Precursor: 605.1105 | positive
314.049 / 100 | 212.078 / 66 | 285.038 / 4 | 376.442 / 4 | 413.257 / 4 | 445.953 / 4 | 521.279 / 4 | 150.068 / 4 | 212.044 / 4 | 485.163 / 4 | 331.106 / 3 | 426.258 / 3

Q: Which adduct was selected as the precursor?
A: [2M+Na]+
Q: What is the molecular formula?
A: C11H17NO4S2
Q: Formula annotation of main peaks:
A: 314.049 C11H17NNaO4S2+
Q: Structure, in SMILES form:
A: Cc1sc(C(=O)NCC(C)O)cc1CS(C)(=O)=O
Q: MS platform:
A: Bruker timsTOF Pro 2
Q: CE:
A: 60 eV
Q: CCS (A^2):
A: 278.1
